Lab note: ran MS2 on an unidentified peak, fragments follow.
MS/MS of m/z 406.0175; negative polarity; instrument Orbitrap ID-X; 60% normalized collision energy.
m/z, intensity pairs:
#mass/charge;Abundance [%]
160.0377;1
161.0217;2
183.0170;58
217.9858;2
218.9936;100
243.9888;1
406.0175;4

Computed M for [M-H]-: 406.0175 + 1.0073 = 407.0248
Formula: C16H8ClF6N3O, -3.0 ppm, RDBE 11 (one of 121 candidates at 5 ppm).
Explained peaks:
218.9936 C8H3ClF3N2-, loss of C8H4F3NO
183.0170 C8H2F3N2-, loss of C8H5ClF3NO
Correct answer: c1cc(C(F)(F)F)ccc1NC(=O)c1cc(Cl)cc2[nH]c(C(F)(F)F)nc12 with formula C16H8ClF6N3O
